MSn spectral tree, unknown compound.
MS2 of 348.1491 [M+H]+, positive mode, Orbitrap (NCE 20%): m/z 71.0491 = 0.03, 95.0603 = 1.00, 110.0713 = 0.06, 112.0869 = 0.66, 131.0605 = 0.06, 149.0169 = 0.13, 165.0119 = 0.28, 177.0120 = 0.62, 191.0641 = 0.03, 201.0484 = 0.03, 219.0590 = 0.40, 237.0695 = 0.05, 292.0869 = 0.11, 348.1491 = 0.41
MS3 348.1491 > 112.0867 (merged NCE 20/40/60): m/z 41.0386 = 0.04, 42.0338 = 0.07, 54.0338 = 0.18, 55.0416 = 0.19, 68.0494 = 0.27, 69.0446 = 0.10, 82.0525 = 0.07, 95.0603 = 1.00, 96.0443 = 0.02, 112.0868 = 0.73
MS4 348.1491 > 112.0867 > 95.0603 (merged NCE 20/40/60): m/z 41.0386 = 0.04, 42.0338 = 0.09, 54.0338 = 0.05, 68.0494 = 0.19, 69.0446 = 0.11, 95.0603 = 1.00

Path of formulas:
C16H22N5O2S+ -(C11H12N2O2S)-> C5H10N3+ -(H3N)-> C5H7N2+
Formula	C16H21N5O2S
Smiles	CCCCNc1cc(C#N)ccc1S(=O)(=O)NCCc1cn[nH]c1
